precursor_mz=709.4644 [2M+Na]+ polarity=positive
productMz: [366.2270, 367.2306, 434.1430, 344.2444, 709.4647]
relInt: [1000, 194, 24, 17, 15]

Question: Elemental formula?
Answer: C19H29N5O
Question: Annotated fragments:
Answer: 366.2270 C19H29N5NaO+
Question: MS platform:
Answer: Bruker timsTOF Pro 2
Question: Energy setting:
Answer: stepped 20/40/60 eV
Question: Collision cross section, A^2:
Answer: 260.1
